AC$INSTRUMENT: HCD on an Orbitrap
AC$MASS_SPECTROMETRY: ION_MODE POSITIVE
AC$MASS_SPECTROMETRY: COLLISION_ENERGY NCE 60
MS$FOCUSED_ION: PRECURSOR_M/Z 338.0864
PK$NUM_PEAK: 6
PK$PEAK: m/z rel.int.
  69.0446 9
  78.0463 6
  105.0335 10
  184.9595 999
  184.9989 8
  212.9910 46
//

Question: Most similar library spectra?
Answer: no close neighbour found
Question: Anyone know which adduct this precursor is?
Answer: [M+H]+
Question: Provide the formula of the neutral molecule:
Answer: C15H20BrN3O
Question: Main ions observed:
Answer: 212.9910 C9H10BrO+, 184.9595 C7H6BrO+
Question: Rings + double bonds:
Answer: 7
Question: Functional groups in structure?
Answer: secondary amine; benzene ring; imidazole; aryl bromide
Question: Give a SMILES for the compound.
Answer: CCOc1ccc(CNCCCn2ccnc2)cc1Br
